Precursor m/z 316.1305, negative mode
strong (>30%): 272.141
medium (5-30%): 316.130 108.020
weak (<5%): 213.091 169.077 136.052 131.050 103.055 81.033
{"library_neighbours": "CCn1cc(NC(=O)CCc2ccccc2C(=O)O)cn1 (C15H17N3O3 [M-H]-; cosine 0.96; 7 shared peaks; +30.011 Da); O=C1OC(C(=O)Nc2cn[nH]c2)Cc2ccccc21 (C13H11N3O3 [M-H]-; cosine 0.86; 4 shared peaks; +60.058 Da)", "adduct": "[M-H]-", "neutral_mass": "317.1376", "formula": "C16H19N3O4", "smiles": "COCCn1cc(NC(=O)CCc2ccccc2C(=O)O)cn1", "instrument": "Bruker timsTOF Pro 2", "collision_energy": "20/40/60 eV combined", "ccs": "249.8"}
